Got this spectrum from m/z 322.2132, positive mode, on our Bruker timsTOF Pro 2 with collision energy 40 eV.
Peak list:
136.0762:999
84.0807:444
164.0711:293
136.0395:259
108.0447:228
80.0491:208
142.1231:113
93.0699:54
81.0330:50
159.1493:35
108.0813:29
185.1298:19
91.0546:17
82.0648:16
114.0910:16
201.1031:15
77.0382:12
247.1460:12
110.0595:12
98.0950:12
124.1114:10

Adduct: [M+H]+
Formula: C17H27N3O3
Smiles: CCOc1cccc(CC(=O)N2CCC(N(C)CCO)C2C)n1
